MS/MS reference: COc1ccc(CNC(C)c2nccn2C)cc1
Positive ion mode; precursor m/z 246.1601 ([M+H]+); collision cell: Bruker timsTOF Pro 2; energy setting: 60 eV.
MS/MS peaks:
[69.0451, 2]
[77.0391, 60]
[78.0469, 85]
[81.0451, 7]
[83.0609, 32]
[91.0547, 47]
[93.0698, 2]
[106.0419, 11]
[109.0764, 30]
[121.0653, 100]
Ion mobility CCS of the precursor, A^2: 153.4
